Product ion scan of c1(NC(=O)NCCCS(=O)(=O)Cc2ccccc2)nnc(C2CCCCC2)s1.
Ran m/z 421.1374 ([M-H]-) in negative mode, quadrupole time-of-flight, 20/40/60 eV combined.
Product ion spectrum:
72.987 (82), 155.017 (34, C7H7O2S-), 182.076 (999, C8H12N3S-), 238.054 (360, C11H12NO3S-), 421.138 (88, C19H25N4O3S2-)
